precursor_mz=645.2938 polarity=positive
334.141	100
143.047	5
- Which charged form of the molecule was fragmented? [2M+Na]+
- Formula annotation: C19H21NO3
- Annotated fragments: 334.141 C19H21NNaO3+, 143.047 C8H8NaO+
- Groups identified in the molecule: amide, alcohol, benzene ring
- SMILES: O=C(C(O)Cc1ccccc1)N1CCOc2ccc(C)cc2C1
- MS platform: Bruker timsTOF Pro 2
- Energy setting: 60 eV
- Collision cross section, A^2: 264.1
